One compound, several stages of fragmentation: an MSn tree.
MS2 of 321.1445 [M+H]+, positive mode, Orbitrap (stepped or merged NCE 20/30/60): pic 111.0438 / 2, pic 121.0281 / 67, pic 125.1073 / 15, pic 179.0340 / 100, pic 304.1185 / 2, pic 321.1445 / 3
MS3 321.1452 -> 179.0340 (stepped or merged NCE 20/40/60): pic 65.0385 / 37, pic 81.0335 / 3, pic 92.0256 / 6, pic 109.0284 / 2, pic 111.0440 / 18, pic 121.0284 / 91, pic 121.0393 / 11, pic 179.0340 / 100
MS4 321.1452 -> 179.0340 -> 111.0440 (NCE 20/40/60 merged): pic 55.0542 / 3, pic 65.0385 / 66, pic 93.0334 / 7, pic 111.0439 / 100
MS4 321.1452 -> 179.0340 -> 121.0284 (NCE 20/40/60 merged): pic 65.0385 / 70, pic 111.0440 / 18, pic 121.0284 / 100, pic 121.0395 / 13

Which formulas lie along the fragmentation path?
C16H21N2O5+ -(C7H14N2O)-> C9H7O4+ -(C2H2O2)-> C7H5O2+
Molecular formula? C16H20N2O5. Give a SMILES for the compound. NC(=O)C1CCCC(NC(=O)c2ccc(OCC(=O)O)cc2)C1.
